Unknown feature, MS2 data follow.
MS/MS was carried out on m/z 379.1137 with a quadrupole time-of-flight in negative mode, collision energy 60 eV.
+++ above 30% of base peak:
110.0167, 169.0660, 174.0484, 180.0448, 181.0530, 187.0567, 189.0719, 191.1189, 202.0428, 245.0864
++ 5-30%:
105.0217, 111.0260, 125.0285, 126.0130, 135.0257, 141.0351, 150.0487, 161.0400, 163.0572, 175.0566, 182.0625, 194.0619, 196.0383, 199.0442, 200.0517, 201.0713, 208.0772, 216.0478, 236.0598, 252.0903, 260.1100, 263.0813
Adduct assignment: [M-H]-. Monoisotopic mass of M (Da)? 380.1206. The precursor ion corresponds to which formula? C18H20FN2O4S-. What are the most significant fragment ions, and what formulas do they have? 216.0478 C12H10NOS-; 191.1189 C11H15N2O-; 141.0351 C10H5O-; 111.0260 C6H4FO-. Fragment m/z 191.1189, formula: C11H15N2O-. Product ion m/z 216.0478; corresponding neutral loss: C6H10FNO3. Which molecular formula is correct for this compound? C18H21FN2O4S. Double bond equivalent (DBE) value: 9. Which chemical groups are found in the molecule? amide, methoxy, aniline nitrogen, sulfonamide, benzene ring, aryl fluoride. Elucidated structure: C(C)N(CC)C(=O)c1cccc(NS(=O)(=O)c2ccc(OC)cc2F)c1. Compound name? N,N-diethyl-3-(2-fluoro-4-methoxybenzenesulfonamido)benzamide.
